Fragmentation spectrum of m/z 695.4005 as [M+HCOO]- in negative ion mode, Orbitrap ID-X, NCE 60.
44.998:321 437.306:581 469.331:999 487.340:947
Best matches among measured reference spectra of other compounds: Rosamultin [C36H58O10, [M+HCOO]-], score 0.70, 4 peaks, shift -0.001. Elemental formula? C36H58O10. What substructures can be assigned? ester; alcohol; glycoside. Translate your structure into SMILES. CC1CCC2(C(=O)OC3OC(CO)C(O)C(O)C3O)CCC3(C)C(=CCC4C5(C)CCC(O)C(C)(CO)C5CCC43C)C2C1(C)O. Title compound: Pedunculoside. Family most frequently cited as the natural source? Aquifoliaceae.
